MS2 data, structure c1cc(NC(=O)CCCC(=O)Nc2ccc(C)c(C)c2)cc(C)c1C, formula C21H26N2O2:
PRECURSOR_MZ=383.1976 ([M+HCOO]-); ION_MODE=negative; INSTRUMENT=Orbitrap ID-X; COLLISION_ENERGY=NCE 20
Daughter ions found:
Strong [above 30% of base peak]:
337.1912
Medium [5-30%]:
44.9977 216.1021
Weak [below 5%]:
120.0815
